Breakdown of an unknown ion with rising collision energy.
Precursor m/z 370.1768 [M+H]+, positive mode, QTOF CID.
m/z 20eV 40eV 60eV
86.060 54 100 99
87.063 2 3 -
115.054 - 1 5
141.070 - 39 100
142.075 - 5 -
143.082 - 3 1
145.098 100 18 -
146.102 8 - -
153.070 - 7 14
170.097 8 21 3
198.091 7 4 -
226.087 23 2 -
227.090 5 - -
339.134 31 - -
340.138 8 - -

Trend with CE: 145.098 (C6H13N2O2+) dominant early, 141.070 (C11H9+) dominant late.
1. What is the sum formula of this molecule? C20H23N3O4
2. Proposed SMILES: CNC(=O)C1COCCN1C(=O)CNC(=O)Cc1cccc2ccccc12
